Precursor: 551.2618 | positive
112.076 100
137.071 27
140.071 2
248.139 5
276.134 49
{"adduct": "[2M+H]+", "formula": "C14H17N3O3", "fragments": "276.134 C14H18N3O3+, 137.071 C7H9N2O+, 112.076 C6H10NO+", "smiles": "Cc1cc(-c2noc(C3(C)CCC(=O)NC3)n2)c(C)o1", "instrument": "Bruker timsTOF Pro 2", "collision_energy": "40 eV", "ccs": "222.4"}
